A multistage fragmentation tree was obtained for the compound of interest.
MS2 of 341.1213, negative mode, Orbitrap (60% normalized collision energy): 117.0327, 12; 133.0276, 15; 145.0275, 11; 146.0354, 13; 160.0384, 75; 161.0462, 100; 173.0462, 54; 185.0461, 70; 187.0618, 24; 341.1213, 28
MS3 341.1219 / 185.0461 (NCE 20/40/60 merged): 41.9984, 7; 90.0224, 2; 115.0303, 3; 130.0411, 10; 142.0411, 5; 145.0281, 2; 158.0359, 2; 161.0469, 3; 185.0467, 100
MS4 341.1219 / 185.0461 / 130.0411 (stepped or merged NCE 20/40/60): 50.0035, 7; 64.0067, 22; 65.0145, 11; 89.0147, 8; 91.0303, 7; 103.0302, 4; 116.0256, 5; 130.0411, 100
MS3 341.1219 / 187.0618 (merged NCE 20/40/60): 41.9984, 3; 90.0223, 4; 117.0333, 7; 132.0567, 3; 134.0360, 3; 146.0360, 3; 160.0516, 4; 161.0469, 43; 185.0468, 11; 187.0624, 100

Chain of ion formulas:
C18H15F2N4O-, minus C9H10F2 gives C9H5N4O-, minus C2HNO gives C7H4N3-
C18H15F2N4O-, minus C9H8F2 gives C9H7N4O-
ADDUCT	[M-H]-
FORMULA	C18H16F2N4O
SMILES	O=c1[nH]cnc2c(N3CCC(c4ccc(F)c(F)c4)CC3)nccc12
